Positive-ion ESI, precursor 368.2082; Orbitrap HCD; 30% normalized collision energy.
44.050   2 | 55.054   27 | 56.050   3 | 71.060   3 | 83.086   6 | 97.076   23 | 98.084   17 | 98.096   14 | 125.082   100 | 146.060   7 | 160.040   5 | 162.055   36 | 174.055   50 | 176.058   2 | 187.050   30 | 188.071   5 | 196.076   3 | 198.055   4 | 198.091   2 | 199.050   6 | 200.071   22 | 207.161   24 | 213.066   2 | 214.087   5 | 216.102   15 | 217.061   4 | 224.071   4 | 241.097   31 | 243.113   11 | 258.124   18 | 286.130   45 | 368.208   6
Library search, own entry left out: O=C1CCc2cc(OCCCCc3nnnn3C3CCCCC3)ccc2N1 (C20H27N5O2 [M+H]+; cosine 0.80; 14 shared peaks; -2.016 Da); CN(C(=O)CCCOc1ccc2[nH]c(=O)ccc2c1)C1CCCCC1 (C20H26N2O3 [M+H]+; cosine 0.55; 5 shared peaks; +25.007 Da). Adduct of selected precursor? [M+H]+. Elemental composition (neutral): C20H25N5O2. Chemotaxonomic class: Organoheterocyclic compounds > Quinolines and derivatives > Quinolones and derivatives. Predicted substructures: benzene ring, pyridine. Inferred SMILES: O=c1ccc2cc(OCCCCc3nnnn3C3CCCCC3)ccc2[nH]1. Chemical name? 3,4-Dehydro Cilostazol.
